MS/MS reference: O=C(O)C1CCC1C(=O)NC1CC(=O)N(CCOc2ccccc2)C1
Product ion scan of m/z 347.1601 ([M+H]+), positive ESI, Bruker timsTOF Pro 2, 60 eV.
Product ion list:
110.061 100; 82.065 95; 77.039 6; 67.042 6; 91.055 4; 121.065 4; 153.066 4; 80.049 3; 67.054 3; 69.044 2
Collision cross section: 184.5
